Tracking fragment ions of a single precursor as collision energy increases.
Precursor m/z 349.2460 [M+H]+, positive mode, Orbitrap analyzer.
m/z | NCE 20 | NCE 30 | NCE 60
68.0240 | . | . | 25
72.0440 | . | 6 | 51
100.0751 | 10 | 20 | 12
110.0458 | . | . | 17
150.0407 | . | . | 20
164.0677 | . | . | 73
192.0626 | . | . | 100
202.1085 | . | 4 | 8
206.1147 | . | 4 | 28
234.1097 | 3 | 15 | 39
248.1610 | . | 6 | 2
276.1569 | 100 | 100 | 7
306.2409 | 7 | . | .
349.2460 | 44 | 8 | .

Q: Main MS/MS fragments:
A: 276.1569 C12H18N7O+, 234.1097 C9H12N7O+, 206.1147 C8H12N7+, 100.0751 C5H10NO+, 72.0440 C3H6NO+
Q: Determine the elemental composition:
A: C16H28N8O
Q: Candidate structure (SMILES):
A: CCN(CC)C(=O)CN(C#N)c1nc(NC(C)C)nc(NC(C)C)n1
